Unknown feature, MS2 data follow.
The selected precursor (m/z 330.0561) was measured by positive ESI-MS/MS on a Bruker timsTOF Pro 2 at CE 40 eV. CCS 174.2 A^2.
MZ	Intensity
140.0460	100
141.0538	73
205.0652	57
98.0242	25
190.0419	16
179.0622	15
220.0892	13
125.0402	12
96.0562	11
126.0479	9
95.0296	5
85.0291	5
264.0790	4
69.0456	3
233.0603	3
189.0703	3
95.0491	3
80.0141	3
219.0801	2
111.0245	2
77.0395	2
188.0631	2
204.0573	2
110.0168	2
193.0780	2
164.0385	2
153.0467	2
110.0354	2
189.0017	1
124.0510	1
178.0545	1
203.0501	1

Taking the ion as [M+H]+, the neutral mass is 330.0561 - 1.0073 = 329.0488 Da.
Candidate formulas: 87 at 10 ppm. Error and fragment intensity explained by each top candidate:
C11H10F2N5O3P -0.3 ppm, 99%
C12H10ClF2N5O2 -0.9 ppm, 100%
C9H13F2N3O6S -1.5 ppm, 100%
C12H12FN3O5S +2.0 ppm, 100%
The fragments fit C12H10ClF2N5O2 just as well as C12H12FN3O5S, but the true formula is C12H12FN3O5S (+2.0 ppm, RDBE 8).
Given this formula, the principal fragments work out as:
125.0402 C7H6FO+, loss of C5H7N3O4S
95.0296 C6H4F+, loss of C6H9N3O5S
69.0456 C3H5N2+, loss of C9H8FNO5S
These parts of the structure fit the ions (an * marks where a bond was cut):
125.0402 *c1ccc(OC)c(F)c1
95.0296 *c1ccc(*)c(F)c1
Which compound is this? 3-(3-fluoro-4-methoxybenzenesulfonamido)-1-methyl-1H-pyrazole-5-carboxylic acid, C12H12FN3O5S, SMILES COc1ccc(S(=O)(=O)Nc2cc(C(=O)O)n(C)n2)cc1F.
